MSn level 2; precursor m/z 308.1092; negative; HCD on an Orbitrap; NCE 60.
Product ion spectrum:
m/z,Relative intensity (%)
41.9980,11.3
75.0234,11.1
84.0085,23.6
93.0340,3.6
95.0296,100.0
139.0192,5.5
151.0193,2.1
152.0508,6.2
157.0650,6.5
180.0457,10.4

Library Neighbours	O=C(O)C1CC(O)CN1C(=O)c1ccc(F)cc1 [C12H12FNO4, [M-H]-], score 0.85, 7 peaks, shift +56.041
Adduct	[M-H]-
Neutral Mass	309.1165
Formula	C19H16FNO2
Groups	amide; alcohol; benzene ring; aryl fluoride
Smiles	O=C(NCC(O)c1cccc2ccccc12)c1cccc(F)c1
